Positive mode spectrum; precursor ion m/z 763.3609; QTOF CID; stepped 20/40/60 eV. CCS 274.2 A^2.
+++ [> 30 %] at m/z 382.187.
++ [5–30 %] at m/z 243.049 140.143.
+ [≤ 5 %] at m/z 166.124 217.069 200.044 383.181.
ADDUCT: [2M+H]+
FORMULA: C18H22F3N5O
PRECURSOR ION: C36H45F6N10O2+
FRAGMENTS: 243.049 C9H6F3N4O+, 140.143 C9H18N+
SMILES: O=C(NCc1nnc2ccc(C(F)(F)F)cn12)N1CCCC12CCCCC2
